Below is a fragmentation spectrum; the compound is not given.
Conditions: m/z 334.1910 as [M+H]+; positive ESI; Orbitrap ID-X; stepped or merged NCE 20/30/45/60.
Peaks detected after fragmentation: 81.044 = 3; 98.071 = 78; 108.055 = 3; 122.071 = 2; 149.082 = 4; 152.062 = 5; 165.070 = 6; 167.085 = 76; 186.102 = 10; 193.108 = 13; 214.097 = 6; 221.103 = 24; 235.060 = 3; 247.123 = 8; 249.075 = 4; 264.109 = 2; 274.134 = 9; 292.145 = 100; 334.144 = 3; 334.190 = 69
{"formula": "C21H23N3O", "smiles": "Cc1cc(NC(=O)C(c2ccccc2)c2ccccc2)n(C(C)C)n1"}
